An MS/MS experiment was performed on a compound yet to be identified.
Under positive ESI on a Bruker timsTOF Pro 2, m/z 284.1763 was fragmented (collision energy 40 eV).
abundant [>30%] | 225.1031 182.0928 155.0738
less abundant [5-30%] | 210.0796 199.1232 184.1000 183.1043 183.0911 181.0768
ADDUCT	[M+H]+
FORMULA	C17H21N3O
SMILES	CC(C)NC(=O)NC(C)c1ccc(-c2ccncc2)cc1
NAME	3-(propan-2-yl)-1-{1-[4-(pyridin-4-yl)phenyl]ethyl}urea
